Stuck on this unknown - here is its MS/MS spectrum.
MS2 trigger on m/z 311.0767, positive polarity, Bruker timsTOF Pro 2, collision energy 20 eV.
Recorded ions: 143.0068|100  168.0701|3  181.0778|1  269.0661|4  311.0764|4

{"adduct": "[M+H]+", "neutral_mass": "310.0684", "precursor_ion": "C15H14ClF2N2O+", "fragments": "269.0661 C13H12ClF2N2+", "neutral_losses": "C2H2O (ketene) to 269.0661", "formula": "C15H13ClF2N2O", "rdbe": "9", "groups": "amide, aniline nitrogen, benzene ring, aryl fluoride, aryl chloride", "smiles": "CC(=O)Nc1cc(NCc2ccc(Cl)cc2F)ccc1F"}
